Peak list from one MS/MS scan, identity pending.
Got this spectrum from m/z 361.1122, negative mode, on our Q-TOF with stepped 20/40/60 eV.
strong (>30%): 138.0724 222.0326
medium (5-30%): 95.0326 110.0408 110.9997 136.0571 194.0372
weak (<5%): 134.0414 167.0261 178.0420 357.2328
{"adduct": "[M-H]-", "neutral_mass": "362.1197", "formula": "C19H20ClFN2O2", "groups": "amide, benzene ring, aryl fluoride, aryl chloride", "smiles": "O=C(NCCCC(=O)N(CC)c1ccc(F)cc1)c1ccc(Cl)cc1"}
